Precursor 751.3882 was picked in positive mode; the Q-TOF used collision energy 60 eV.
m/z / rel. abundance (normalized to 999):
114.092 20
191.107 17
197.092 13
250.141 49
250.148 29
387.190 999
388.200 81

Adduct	[2M+Na]+
Formula	C19H28N2O5
Fragments	387.190 C19H28N2NaO5+
Groups	amide; alcohol; tertiary amine; benzene ring; pyrrolidine
Smiles	CC(C)C(NC(=O)CN1CC(O)CC1CO)c1ccc2c(c1)OCCO2
